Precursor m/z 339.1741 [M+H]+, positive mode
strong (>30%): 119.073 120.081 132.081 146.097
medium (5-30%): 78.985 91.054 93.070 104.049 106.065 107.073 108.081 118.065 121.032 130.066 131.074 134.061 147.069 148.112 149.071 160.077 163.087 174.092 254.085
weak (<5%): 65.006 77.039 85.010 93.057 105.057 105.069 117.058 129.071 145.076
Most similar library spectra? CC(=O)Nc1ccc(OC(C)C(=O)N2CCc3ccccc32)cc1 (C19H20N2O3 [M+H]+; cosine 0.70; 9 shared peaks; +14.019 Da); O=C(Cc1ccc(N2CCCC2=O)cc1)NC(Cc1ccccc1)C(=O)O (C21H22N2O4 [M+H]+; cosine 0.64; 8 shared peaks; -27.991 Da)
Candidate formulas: C17H26N2O3S (+1.2 ppm), C13H26N2O8 (-6.2 ppm), C14H28Cl2N4O (+8.3 ppm); 42 CHNOPSFCl formulas within 10 ppm
Predicted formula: C17H26N2O3S
Annotated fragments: 174.092 C11H12NO+; 146.097 C10H12N+; 132.081 C9H10N+; 120.081 C8H10N+; 119.073 C8H9N+
Structure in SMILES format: Cc1cc(C(=O)NC2CCCC2)ccc1NCCCS(C)(=O)=O
MS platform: Bruker timsTOF Pro 2
Collision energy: 60 eV
CCS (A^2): 188.5
